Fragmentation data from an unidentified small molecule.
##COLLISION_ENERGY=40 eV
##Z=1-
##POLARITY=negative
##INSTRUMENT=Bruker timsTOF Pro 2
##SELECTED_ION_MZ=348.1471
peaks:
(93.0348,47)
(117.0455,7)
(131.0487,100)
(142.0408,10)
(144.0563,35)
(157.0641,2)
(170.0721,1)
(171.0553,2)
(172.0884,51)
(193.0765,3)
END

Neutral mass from [M-H]-: 348.1471 + 1.0073 = 349.1544 Da.
Accurate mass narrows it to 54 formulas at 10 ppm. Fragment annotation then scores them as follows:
C19H19N5O2 +1.4 ppm, 100%
C16H20FN5O3 -1.8 ppm, 100%
C17H24N3O3P -3.3 ppm, 100%
C14H20ClN9 +3.9 ppm, 100%
Fragment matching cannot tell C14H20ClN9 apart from C19H19N5O2; the correct formula is C19H19N5O2 (+1.4 ppm, RDBE 13).
Top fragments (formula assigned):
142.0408 C8H4N3-, loss of C11H14N2O2
131.0487 C9H7O-, loss of C10H11N5O
93.0348 C6H5O-, loss of C13H13N5O
Compound: N-[2-(1-cyclopropyl-1H-1,2,3,4-tetrazol-5-yl)phenyl]-2-phenoxypropanamide. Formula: C19H19N5O2. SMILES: CC(Oc1ccccc1)C(=O)Nc1ccccc1-c1nnnn1C1CC1.
